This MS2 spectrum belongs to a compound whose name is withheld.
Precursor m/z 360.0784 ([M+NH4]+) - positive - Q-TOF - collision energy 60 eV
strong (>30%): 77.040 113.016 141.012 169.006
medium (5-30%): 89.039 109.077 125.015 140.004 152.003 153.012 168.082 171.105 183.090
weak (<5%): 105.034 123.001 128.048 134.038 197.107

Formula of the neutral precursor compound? C14H15ClN2O4S
Structure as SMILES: Cc1c(Cl)cc(S(=O)(=O)N2CCCC(C#N)C2)cc1C(=O)O
Which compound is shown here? 3-chloro-5-[(3-cyanopiperidin-1-yl)sulfonyl]-2-methylbenzoic acid
